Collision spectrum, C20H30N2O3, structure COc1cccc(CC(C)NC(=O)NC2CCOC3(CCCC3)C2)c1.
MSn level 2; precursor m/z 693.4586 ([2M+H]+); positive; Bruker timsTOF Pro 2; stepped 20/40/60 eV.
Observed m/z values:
DOMINANT [above 30% of base peak]: [209.129 [C11H17N2O2+] 347.233 [C20H31N2O3+]]
INTERMEDIATE [5-30%]: [74.060 [C3H8NO+] 121.065 [C8H9O+] 121.102 [C9H13+] 139.112 [C9H15O+] 149.096 [C10H13O+] 156.139 [C9H18NO+] 166.123 [C10H16NO+]]
MINOR [below 5%]: [93.070 [C7H9+] 95.085 [C7H11+] 192.102 [C11H14NO2+]]
